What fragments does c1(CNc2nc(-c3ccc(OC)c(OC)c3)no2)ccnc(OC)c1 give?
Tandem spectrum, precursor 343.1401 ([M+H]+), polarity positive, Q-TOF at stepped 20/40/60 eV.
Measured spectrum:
105.046 30 <C6H5N2+>
123.068 32
133.040 22
137.072 58 <C7H9N2O+>
150.041 10
165.067 100 <C8H9N2O2+>
179.082 28 <C9H11N2O2+>
343.141 77 <C17H19N4O4+>
CCS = 196.2
